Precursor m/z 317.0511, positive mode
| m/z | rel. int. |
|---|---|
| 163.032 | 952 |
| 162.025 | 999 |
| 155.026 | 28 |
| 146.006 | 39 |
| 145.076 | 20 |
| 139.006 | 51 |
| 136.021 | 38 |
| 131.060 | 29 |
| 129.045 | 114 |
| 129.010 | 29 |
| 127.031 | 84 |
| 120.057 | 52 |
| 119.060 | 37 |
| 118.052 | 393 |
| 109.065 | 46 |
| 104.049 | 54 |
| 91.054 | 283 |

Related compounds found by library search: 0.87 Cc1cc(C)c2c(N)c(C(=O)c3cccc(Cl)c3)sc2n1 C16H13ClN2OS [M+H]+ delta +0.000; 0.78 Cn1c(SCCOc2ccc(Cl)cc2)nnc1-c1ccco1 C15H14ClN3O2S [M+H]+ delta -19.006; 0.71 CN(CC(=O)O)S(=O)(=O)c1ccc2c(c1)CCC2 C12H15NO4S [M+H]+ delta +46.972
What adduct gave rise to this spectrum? [M+H]+
Molecular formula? C16H13ClN2OS
Give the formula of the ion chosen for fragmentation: C16H14ClN2OS+
Which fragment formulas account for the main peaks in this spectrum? 163.032 C8H7N2S+, 162.025 C8H6N2S+, 146.006 C8H4NS+, 129.045 C8H5N2+, 127.031 C7H8Cl+, 109.065 C7H9O+, 91.054 C7H7+
Structural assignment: Clc1ccc(OCCSc2ncnc3ccccc23)cc1
MS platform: Orbitrap ID-X
Energy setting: NCE 60
